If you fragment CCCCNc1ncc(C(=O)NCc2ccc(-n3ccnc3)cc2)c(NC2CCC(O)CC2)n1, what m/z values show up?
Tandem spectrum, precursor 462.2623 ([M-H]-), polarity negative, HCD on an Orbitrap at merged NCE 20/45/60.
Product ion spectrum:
peakList = [(462.261, 100, "C25H32N7O2-"), (165.114, 33, "C8H13N4-"), (97.077, 16), (67.030, 8, "C3H3N2-"), (109.052, 7), (191.130, 5, "C10H15N4-"), (347.162, 4, "C19H19N6O-"), (263.187, 3, "C14H23N4O-")]
